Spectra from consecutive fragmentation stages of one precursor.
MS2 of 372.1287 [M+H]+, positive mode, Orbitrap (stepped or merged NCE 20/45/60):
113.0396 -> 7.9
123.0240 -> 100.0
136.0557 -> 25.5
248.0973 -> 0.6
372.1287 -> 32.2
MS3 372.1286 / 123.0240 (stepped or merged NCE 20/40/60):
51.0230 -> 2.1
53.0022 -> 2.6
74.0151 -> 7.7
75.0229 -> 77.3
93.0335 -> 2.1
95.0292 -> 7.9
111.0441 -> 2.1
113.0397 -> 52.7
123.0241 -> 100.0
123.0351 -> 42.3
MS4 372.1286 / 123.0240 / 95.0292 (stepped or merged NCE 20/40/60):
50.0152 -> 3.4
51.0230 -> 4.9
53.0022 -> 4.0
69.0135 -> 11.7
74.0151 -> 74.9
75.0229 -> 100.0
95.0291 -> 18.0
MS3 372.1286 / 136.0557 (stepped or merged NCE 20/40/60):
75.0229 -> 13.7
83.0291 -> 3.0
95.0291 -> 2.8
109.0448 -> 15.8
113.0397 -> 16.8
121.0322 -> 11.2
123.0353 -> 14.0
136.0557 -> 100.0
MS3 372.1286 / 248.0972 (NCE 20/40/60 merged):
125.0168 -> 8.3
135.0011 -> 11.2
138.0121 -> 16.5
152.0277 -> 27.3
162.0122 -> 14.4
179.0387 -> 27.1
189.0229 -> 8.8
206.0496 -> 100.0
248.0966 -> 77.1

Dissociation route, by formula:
C18H19FN5OS+, minus C11H15N5S gives C7H4FO+, minus CO gives C6H4F+
C18H19FN5OS+, minus C10H12N4OS gives C8H7FN+
Formula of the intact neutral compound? C18H18FN5OS
Which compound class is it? Benzoic acids and derivatives
Annotated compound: FITM
Structure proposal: C(=O)(c1ccc(F)cc1)N(C)c1nc(-c2cc(NC(C)C)ncn2)cs1
